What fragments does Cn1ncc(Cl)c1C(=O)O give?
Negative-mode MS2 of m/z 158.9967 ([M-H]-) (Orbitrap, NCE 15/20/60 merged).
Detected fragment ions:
115.006 999 C4H4ClN2-
87.995 433
72.972 216
52.019 90
158.996 32 C5H4ClN2O2-
